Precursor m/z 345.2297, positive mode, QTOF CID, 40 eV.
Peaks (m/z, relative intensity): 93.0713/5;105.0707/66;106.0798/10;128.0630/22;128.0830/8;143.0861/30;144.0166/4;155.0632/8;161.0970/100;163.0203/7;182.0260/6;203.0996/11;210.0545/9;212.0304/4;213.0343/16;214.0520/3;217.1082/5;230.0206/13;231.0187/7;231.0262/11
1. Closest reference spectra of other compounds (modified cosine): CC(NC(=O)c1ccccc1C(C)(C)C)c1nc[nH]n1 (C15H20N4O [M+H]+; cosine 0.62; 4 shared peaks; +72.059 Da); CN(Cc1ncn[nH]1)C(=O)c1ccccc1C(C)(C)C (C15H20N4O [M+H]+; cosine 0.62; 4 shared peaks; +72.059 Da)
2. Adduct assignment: [M+H]+
3. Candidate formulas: C14H31F3N4S (+0.8 ppm), C19H28N4O2 (+3.5 ppm), C16H32N4O2S (-6.3 ppm), C14H28F4N4O (+7.3 ppm); 21 CHNOPSFCl formulas within 10 ppm
4. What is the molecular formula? C19H28N4O2
5. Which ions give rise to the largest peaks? 161.0970 C11H13O+, 143.0861 C11H11+, 128.0630 C10H8+, 106.0798 C8H10+, 105.0707 C8H9+
6. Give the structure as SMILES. Cc1ccc(CCCC(=O)NC(C)(C)c2noc(CN(C)C)n2)cc1
